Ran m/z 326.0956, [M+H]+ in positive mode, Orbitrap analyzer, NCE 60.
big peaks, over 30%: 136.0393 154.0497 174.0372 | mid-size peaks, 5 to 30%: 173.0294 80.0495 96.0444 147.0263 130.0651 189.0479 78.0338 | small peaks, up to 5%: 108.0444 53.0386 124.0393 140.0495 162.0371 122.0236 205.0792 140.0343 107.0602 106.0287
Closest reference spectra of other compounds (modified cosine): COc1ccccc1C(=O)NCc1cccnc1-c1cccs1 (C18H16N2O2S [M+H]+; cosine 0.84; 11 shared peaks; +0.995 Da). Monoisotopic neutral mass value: 325.0885. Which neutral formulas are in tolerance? C17H15N3O2S (-0.5 ppm), C12H18F2NO5P (-2.3 ppm), C13H18ClF2NO4 (-2.8 ppm), C11H21Cl2N5S (-3.5 ppm); 33 CHNOPSFCl formulas within 5 ppm. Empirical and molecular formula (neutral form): C17H15N3O2S. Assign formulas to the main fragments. 189.0479 C10H9N2S+, 174.0372 C10H8NS+, 173.0294 C10H7NS+, 136.0393 C7H6NO2+, 108.0444 C6H6NO+, 96.0444 C5H6NO+, 80.0495 C5H6N+, 78.0338 C5H4N+. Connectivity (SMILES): COc1ncccc1C(=O)NCc1cncc(-c2ccsc2)c1.
